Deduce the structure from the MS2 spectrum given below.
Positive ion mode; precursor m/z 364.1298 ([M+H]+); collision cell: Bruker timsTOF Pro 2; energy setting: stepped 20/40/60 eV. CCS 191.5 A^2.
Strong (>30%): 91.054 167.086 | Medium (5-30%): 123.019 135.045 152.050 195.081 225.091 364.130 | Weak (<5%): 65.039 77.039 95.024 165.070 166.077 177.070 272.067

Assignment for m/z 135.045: C8H7O2+. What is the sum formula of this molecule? C20H17N3O4. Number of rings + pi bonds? 14. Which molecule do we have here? N-[(1,3-dioxaindan-5-yl)methyl]-1-benzyl-6-oxo-1,6-dihydropyridazine-3-carboxamide. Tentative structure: c1(C(=O)NCc2ccc3c(c2)OCO3)ccc(=O)n(Cc2ccccc2)n1.
